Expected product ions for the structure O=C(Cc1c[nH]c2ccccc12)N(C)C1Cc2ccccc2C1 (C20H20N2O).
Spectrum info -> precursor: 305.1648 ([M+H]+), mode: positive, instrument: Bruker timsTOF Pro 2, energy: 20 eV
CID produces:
mz,intensity
148.1126,100
305.1654,48
130.0655,36
117.0703,13
189.1025,9
Collision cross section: 178.0
